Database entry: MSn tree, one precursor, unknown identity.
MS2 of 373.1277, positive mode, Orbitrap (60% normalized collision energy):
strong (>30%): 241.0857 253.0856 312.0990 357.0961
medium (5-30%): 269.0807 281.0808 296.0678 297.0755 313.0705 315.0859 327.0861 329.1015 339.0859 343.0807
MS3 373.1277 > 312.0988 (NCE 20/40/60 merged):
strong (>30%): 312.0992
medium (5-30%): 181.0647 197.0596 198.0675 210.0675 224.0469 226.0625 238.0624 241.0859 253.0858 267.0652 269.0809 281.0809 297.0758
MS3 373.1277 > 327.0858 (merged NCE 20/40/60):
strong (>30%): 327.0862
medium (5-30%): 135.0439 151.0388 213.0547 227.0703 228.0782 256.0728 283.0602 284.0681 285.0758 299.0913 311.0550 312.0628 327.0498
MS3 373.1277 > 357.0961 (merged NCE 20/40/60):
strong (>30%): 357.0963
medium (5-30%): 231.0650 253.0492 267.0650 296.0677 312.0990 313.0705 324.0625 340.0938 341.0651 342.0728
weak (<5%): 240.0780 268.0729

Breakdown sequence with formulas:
C20H21O7+ -(C2H5O2)-> C18H16O5+
C20H21O7+ -(C2H6O)-> C18H15O6+
C20H21O7+ -(CH4)-> C19H17O7+
Question: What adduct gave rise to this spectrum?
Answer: [M+H]+
Question: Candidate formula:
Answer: C20H20O7
Question: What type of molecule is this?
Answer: Phenylpropanoids and polyketides / Flavonoids
Question: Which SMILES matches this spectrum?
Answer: c1c(OC)cc(OC)c2c(=O)c(OC)c(-c3ccc(OC)c(OC)c3)oc12
Question: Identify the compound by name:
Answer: Quercetin pentamethyl ether
Question: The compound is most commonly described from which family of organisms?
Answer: Zingiberaceae
